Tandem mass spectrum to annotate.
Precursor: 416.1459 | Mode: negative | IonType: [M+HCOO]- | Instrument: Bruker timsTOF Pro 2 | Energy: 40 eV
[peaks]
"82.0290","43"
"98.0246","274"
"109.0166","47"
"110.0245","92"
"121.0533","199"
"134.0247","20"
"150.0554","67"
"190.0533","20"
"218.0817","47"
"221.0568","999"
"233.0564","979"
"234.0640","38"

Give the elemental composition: C19H21N3O5
What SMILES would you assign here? COc1ccc(C)cc1N1CC(C(=O)NCc2ccc(C(N)=O)o2)CC1=O
